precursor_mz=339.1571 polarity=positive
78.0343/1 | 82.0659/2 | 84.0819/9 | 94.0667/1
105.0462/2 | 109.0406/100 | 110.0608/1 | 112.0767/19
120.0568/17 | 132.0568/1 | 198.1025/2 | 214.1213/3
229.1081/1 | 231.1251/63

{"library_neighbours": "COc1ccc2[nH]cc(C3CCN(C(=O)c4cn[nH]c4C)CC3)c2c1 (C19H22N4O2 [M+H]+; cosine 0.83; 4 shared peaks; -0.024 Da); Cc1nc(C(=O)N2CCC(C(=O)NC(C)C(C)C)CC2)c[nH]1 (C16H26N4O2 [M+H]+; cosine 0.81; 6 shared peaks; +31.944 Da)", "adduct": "[M+H]+", "formula": "C17H18N6O2", "fragments": "231.1251 C12H15N4O+; 112.0767 C6H10NO+; 109.0406 C5H5N2O+", "diagnostic_ions": "84.0819 = tetrahydropyridinium (piperidine type)", "groups": "amide; pyridine; piperidine; pyrazole", "name": "2-{5-[1-(5-methyl-1H-pyrazole-4-carbonyl)piperidin-4-yl]-1,2,4-oxadiazol-3-yl}pyridine", "smiles": "Cc1[nH]ncc1C(=O)N1CCC(c2nc(-c3ccccn3)no2)CC1", "instrument": "Bruker timsTOF Pro 2", "collision_energy": "40 eV", "ccs": "173.1"}
